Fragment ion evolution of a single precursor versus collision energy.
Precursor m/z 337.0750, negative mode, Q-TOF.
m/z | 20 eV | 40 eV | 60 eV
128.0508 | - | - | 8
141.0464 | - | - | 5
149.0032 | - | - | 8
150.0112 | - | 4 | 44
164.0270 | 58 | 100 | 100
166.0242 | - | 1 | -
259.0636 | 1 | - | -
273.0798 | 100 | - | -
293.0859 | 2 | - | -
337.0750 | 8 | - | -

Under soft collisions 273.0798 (C15H14ClN2O-) leads; under hard collisions 164.0270 (C9H7ClN-) leads.
Question: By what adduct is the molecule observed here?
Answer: [M-H]-
Question: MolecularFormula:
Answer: C16H16ClFN2O3
Question: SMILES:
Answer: Cn1c(C(=O)N2CCC(CF)(C(=O)O)C2)c(Cl)c2ccccc21
